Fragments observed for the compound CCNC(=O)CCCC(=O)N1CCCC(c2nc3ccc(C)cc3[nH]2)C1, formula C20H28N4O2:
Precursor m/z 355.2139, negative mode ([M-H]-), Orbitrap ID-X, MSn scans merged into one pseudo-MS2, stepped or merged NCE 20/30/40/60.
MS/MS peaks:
115.0302, 14; 130.0536, 9; 144.0693, 35; 145.0771, 100; 156.0692, 4; 157.0770, 27; 214.1349, 91; 355.2137, 6
